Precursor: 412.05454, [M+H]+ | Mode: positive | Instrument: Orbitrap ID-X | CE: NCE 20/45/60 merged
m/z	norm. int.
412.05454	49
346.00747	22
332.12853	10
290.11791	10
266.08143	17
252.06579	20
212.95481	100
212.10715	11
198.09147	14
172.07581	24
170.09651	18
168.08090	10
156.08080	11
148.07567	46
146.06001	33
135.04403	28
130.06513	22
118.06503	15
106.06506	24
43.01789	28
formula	C21H18BrNO3
precursor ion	C21H19BrNO3+
fragments	212.95481 C8H6BrO2+; 148.07567 C9H10NO+; 146.06001 C9H8NO+
name	GPR30 Agonist, G-1
smiles	CC(=O)c1ccc2c(c1)C1C=CCC1C(c1cc3c(cc1Br)OCO3)N2
